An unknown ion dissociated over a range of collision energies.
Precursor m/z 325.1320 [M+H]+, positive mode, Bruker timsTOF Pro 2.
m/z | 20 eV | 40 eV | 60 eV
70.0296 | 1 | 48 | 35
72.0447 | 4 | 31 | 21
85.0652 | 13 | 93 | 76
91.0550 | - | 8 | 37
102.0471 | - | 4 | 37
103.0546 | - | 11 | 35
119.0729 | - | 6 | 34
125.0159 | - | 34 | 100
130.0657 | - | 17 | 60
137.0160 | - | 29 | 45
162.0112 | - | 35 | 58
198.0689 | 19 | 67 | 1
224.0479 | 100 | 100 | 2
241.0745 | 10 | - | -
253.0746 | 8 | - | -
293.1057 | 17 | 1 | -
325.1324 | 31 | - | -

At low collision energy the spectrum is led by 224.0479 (C11H11ClNO2+); at high energy, 125.0159 (C7H6Cl+) takes over.
Formula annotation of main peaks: 293.1057 C15H18ClN2O2+; 224.0479 C11H11ClNO2+; 198.0689 C10H13ClNO+; 162.0112 C9H5ClN+; 137.0160 C8H6Cl+; 130.0657 C9H8N+; 125.0159 C7H6Cl+; 119.0729 C8H9N+
Q: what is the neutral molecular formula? C16H21ClN2O3
Q: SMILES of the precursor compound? COC1(C)CC1NC(=O)N1CCOC(c2cccc(Cl)c2)C1
